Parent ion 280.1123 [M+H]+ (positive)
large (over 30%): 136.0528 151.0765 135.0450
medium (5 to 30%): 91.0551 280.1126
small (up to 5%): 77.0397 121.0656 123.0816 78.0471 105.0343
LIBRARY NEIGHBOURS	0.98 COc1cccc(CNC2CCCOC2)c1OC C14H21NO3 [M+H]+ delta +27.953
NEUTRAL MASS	279.1041
CANDIDATE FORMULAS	C11H11F2N7 (+2.2 ppm), C13H17N3O2S (+3.1 ppm), C10H15F2N3O4 (+7.0 ppm); 25 CHNOPSFCl formulas within 10 ppm
FORMULA	C13H17N3O2S
DIAGNOSTIC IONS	91.0551 = benzyl/tropylium; 77.0397 = phenyl
SMILES	CCc1nnc(NCc2cccc(OC)c2OC)s1
INSTRUMENT	Bruker timsTOF Pro 2
COLLISION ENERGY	20/40/60 eV combined
CCS	162.6
